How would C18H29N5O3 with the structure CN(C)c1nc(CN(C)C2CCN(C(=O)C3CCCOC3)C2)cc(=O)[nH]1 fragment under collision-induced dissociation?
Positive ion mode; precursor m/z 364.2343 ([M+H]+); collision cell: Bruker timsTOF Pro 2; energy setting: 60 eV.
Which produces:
85.065|16,96.045|42,124.087|30,140.082|43,153.090|24,154.098|17,166.098|17,167.094|100,182.117|17,191.093|33,
192.103|17,207.125|17
